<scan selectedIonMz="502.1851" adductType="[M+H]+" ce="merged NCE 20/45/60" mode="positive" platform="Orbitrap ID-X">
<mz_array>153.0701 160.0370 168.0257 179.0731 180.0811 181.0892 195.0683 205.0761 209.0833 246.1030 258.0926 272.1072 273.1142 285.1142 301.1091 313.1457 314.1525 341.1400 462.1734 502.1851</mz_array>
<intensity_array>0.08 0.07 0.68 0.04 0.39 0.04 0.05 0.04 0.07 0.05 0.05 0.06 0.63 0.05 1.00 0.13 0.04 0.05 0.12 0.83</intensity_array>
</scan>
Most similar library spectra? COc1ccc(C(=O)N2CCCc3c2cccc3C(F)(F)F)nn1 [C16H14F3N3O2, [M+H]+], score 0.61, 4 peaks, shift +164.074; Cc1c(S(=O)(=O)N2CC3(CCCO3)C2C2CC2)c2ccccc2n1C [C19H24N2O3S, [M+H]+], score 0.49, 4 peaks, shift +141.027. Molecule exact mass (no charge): 501.1776. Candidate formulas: C28H22F3N5O (+0.4 ppm), C22H24F5N5O3 (-4.2 ppm), C17H30F2N5O8P (-4.4 ppm), C25H31N3O4S2 (+4.4 ppm), C17H27N9O7S (+4.8 ppm); 160 CHNOPSFCl formulas within 5 ppm. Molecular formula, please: C28H22F3N5O. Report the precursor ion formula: C28H23F3N5O+. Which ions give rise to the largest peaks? 462.1734 C28H21FN5O+; 301.1091 C18H13N4O+; 180.0811 C13H10N+; 168.0257 C8H4F2NO+; 160.0370 C7H5F3N+. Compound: FGFR1/DDR2 inhibitor 1. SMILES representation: Cc1ccc(C(=O)Nc2cccc(C(F)(F)F)c2)cc1-c1ccc2c(-c3cnn(C4CC4)c3)n[nH]c2c1.
